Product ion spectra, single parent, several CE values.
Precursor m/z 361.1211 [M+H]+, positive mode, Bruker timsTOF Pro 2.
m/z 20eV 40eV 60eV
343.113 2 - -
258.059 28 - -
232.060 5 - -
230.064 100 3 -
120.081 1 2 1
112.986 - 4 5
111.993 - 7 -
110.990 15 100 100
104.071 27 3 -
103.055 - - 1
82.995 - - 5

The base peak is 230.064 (C13H12NOS+) when the collision energy is low and 110.990 (C5H3OS+) when it is high.
Q: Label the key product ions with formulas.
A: 258.059 C14H12NO2S+; 230.064 C13H12NOS+; 110.990 C5H3OS+; 104.071 C4H10NO2+
Q: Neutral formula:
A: C18H20N2O4S
Q: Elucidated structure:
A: CC(CC(=O)O)NC(=O)C(Cc1ccccc1)NC(=O)c1cccs1
